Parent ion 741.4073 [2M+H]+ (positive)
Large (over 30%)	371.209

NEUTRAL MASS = 370.2005
FORMULA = C20H26N4O3
FRAGMENTS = 371.209 C20H27N4O3+
INSTRUMENT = Bruker timsTOF Pro 2
COLLISION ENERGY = 20 eV
CCS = 281.5
